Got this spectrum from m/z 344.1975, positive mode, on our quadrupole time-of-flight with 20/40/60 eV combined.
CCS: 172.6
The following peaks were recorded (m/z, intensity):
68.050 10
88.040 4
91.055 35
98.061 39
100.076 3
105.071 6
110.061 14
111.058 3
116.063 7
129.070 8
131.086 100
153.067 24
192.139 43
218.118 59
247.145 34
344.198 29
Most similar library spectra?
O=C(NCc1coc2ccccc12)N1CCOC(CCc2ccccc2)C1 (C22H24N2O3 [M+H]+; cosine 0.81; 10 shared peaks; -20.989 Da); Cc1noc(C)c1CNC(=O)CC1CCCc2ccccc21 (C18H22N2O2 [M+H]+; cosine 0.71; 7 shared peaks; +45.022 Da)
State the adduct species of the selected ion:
[M+H]+
Possible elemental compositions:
C19H25N3O3 (+1.8 ppm), C14H26ClN7O (+4.3 ppm), C12H30N3O6P (+8.7 ppm), C9H29N9OS2 (-10.0 ppm); 40 CHNOPSFCl formulas within 10 ppm
Which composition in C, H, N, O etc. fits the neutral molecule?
C19H25N3O3
Precursor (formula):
C19H26N3O3+
RDB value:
9
Functional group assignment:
urea; benzene ring; morpholine
Proposed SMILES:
Cc1noc(C)c1CNC(=O)N1CCOC(CCc2ccccc2)C1
What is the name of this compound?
N-[(3,5-dimethyl-1,2-oxazol-4-yl)methyl]-2-(2-phenylethyl)morpholine-4-carboxamide
